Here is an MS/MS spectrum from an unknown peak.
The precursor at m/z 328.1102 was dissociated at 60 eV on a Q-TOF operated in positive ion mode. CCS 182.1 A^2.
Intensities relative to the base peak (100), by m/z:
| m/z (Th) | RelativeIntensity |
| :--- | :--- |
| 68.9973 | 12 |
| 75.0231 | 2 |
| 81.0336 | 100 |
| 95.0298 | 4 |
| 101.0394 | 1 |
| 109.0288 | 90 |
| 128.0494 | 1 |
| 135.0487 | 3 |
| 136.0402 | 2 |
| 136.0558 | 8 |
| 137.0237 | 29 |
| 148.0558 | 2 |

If [M+H]+ is correct, the neutral compound is 328.1102 - 1.0073 = 327.1029 Da.
formula_candidates=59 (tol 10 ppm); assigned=C17H14FN3O3; error=+3.1 ppm; rdbe=12
Diagnostic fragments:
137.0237 C7H5O3+, loss of C10H10FN3
109.0288 C6H5O2+, loss of C11H10FN3O
95.0298 C6H4F+, loss of C11H11N3O3
81.0336 C5H5O+, loss of C12H10FN3O2
Fragment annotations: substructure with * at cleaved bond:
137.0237 *C(=O)c1cc(O)cc(O)c1
109.0288 *c1cc(O)cc(O)c1
95.0298 *c1ccccc1F
The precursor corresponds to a C17H14FN3O3 species with structure Cc1c(NC(=O)c2cc(O)cc(O)c2)cnn1-c1ccccc1F.
